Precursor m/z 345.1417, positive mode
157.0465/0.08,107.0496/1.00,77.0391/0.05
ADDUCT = [M+H]+
FORMULA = C19H18F2N2O2
DIAGNOSTIC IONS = 107.0496 = hydroxybenzyl, 77.0391 = phenyl
SMILES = CN(Cc1ccc(OC(F)F)cc1)C(=O)NCC#Cc1ccccc1
INSTRUMENT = Bruker timsTOF Pro 2
COLLISION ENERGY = 60 eV
CCS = 186.3
